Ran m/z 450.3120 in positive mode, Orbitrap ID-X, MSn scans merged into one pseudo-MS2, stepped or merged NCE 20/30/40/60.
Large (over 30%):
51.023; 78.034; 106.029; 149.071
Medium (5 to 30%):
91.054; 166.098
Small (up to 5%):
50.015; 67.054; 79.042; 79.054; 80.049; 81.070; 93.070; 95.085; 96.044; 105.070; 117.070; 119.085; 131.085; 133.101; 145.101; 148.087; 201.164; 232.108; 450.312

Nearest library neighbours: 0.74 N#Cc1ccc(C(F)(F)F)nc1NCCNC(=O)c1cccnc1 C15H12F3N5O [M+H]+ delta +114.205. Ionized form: [M+H]+. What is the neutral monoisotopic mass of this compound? 449.3042. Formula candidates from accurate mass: C19H41FN7O2P (+0.9 ppm), C22H45Cl2N5 (-1.1 ppm), C28H39N3O2 (+1.1 ppm), C20H43N5O4S (+2.6 ppm), C18H40FN9OS (-3.0 ppm); 20 CHNOPSFCl formulas within 5 ppm. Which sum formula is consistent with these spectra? C28H39N3O2. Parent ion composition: C28H40N3O2+. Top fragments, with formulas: 166.098 C8H12N3O+, 149.071 C8H9N2O+, 106.029 C6H4NO+, 78.034 C5H4N+, 51.023 C4H3+. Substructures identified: amide; pyridine. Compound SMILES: CCC=CCC=CCC=CCC=CCC=CCCCC(=O)NCCNC(=O)c1cccnc1. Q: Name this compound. Nicodicosapent.
